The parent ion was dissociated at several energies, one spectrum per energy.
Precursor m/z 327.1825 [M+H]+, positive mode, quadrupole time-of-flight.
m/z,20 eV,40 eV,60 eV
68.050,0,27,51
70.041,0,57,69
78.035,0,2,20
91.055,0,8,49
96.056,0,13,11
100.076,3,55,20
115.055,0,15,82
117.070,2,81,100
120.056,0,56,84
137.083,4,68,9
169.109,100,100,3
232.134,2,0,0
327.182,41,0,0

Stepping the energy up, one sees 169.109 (C7H13N4O+) lose its lead to 117.070 (C9H9+).
Assign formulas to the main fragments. 169.109 C7H13N4O+, 137.083 C6H9N4+, 120.056 C6H6N3+, 117.070 C9H9+, 115.055 C9H7+, 100.076 C5H10NO+, 96.056 C4H6N3+, 91.055 C7H7+. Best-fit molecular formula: C18H22N4O2. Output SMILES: COC1CC(c2ncn[nH]2)N(C(=O)CCC=Cc2ccccc2)C1.
